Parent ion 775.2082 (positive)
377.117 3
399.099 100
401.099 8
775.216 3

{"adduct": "[2M+Na]+", "neutral_mass": "376.1093", "formula": "C18H20N2O5S", "fragments": "399.099 C18H20N2NaO5S+", "rdbe": "10", "instrument": "Bruker timsTOF Pro 2", "collision_energy": "20 eV", "ccs": "259.3"}
